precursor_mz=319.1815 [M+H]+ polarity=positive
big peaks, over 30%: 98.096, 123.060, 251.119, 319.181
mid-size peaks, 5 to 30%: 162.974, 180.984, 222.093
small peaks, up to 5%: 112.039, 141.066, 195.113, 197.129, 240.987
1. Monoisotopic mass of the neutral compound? 318.1744
2. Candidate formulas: C18H23FN2O2 (-0.4 ppm), C10H25ClF2N6O (-1.3 ppm), C20H27ClO (-2.6 ppm), C13H23F5N2O (+3.7 ppm); 14 CHNOPSFCl formulas within 5 ppm
3. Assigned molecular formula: C18H23FN2O2
4. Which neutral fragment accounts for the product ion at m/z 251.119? C5H8
5. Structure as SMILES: Cc1cccc(F)c1CNC(=O)C1CC(=O)N(C2CCCC2)C1
6. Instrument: Orbitrap ID-X
7. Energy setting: NCE 20
